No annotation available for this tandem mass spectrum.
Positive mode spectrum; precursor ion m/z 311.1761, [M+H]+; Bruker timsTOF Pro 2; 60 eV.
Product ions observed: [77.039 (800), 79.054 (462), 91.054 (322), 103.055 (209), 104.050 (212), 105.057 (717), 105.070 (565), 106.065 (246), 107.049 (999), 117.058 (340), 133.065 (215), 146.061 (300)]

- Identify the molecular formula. C19H22N2O2
- Functional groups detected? amide, aniline nitrogen, benzene ring
- Tentative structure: C(=O)(NC(C)C)c1ccc(NCC2Cc3ccccc3O2)cc1
- Proposed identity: 4-{[(2,3-dihydro-1-benzofuran-2-yl)methyl]amino}-N-(propan-2-yl)benzamide
